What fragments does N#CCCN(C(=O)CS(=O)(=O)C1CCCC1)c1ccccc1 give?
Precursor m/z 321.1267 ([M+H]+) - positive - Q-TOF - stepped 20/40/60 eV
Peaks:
intense (>30%) at m/z 235.0542	189.1030	173.0716	147.0924	106.0655.
moderate (5-30%) at m/z 321.1279	193.0437	171.0922	148.0762	148.0217	120.0448	119.0367	105.0574	104.0499	93.0575	77.0388.
